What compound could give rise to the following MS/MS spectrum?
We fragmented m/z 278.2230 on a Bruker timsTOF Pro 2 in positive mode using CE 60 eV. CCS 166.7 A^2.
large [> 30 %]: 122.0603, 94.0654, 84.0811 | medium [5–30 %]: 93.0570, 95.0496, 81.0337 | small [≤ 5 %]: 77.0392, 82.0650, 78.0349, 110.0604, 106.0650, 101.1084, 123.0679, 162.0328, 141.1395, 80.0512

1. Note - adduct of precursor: [M+H]+
2. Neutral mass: 277.2154
3. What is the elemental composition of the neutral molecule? C16H27N3O
4. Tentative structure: Cc1ccc(O)c(CNC2CCN(C(C)(C)C)CC2)n1
